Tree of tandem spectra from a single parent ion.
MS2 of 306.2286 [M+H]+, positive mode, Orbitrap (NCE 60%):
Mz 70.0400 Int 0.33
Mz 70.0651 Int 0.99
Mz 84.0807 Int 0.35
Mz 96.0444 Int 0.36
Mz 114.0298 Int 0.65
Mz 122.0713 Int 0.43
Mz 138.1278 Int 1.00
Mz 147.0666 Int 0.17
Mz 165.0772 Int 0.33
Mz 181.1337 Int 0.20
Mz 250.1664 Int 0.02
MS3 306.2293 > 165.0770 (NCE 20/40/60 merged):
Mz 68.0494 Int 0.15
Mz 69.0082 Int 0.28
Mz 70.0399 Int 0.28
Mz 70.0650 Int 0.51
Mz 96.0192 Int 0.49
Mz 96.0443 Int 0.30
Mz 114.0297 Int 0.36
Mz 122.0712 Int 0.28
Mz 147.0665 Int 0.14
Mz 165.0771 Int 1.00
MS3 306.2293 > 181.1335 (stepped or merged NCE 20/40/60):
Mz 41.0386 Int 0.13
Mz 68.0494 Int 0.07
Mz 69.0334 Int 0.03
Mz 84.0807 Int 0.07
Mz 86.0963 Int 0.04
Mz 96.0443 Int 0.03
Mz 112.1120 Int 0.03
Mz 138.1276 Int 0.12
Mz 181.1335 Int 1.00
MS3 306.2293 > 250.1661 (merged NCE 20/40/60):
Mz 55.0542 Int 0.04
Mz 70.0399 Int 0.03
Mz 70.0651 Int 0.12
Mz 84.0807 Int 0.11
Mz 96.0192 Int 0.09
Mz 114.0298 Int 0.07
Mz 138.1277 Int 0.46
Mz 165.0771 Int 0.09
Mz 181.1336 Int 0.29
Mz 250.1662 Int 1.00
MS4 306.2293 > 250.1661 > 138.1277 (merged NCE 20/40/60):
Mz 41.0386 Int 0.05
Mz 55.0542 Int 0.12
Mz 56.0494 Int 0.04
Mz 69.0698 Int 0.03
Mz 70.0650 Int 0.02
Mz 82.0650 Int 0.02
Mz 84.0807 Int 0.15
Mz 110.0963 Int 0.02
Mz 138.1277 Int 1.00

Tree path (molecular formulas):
C16H28N5O+ -(C9H19N)-> C7H9N4O+
C16H28N5O+ -(C6H11N3)-> C10H17N2O+
C16H28N5O+ -(C4H8)-> C12H20N5O+ -(C3H4N4O)-> C9H16N+
{"formula": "C16H27N5O", "smiles": "CC(C)(C)n1cnc(C(=O)NC2CC(N3CCCCC3)C2)n1"}
